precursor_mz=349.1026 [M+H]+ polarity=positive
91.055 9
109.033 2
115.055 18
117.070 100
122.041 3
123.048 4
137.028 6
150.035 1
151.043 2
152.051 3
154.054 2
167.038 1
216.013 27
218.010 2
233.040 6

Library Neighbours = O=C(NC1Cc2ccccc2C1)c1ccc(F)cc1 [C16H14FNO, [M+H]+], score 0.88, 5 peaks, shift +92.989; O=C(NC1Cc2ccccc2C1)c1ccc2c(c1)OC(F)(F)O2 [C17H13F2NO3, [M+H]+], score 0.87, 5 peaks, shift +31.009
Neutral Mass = 348.0944
Formula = C17H17FN2O3S
Groups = amide, aniline nitrogen, sulfonamide, benzene ring, aryl fluoride
Smiles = CS(=O)(=O)Nc1ccc(F)cc1C(=O)NC1CCc2ccccc21
Instrument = Bruker timsTOF Pro 2
Collision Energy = 20/40/60 eV combined
Ccs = 179.5
